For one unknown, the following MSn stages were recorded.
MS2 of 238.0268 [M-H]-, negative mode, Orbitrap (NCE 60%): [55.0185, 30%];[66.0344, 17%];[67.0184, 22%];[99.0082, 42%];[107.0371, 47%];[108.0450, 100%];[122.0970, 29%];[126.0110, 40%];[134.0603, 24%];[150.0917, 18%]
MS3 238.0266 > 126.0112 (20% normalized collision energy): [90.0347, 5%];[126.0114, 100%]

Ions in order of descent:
C11H9ClNO3- -(C5H4O3)-> C6H5ClN-
formula: C11H10ClNO3
name: 1-(3-chlorophenyl)-5-oxopyrrolidine-3-carboxylic acid
smiles: O=C(O)C1CC(=O)N(c2cccc(Cl)c2)C1
